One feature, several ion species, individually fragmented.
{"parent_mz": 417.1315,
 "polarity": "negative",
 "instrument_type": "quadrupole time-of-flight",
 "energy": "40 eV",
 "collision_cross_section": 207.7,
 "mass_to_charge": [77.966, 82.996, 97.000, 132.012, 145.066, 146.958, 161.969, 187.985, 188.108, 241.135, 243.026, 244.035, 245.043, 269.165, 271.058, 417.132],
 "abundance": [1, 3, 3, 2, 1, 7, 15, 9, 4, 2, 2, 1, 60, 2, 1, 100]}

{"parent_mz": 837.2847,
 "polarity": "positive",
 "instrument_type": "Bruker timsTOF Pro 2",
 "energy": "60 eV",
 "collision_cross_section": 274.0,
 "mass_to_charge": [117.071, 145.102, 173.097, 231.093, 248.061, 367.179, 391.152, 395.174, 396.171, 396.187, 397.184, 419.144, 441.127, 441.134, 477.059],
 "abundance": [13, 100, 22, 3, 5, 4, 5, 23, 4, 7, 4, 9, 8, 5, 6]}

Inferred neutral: 418.1388 from 417.1315 as [M-H]-; 418.1387 from 837.2847 as [2M+H]+
{"formula": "C21H26N2O3S2", "fragments": "from the [M-H]- precursor, 188.108 C12H14NO-, 187.985 C6H6NO2S2-, 161.969 C4H4NO2S2-, 146.958 C4H3O2S2-, 82.996 C4H3S-", "smiles": "Cc1cc(C)cc(C2(C(=O)N3CCC(NS(=O)(=O)c4cccs4)CC3)CC2)c1"}
